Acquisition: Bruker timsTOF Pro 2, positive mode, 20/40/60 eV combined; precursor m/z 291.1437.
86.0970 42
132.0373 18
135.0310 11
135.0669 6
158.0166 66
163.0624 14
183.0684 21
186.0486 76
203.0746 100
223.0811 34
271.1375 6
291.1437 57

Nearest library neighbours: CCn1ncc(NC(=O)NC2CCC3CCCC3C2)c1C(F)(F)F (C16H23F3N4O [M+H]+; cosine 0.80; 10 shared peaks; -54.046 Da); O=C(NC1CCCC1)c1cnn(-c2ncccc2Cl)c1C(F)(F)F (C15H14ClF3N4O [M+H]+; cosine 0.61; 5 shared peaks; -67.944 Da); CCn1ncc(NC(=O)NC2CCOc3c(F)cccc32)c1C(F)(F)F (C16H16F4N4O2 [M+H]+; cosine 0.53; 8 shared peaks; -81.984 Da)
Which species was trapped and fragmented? [M+H]+
Theoretical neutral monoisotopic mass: 290.1354
Which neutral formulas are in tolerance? C12H17F3N4O (+3.4 ppm), C14H26O2S2 (-3.4 ppm), C14H23FO3S (+4.2 ppm); 21 CHNOPSFCl formulas within 10 ppm
Assigned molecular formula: C12H17F3N4O
Assign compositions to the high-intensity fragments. 223.0811 C7H10F3N4O+; 203.0746 C7H9F2N4O+; 186.0486 C7H6F2N3O+; 158.0166 C5H2F2N3O+; 86.0970 C5H12N+
Q: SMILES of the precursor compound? CCn1ncc(NC(=O)NC(C)C2CC2)c1C(F)(F)F
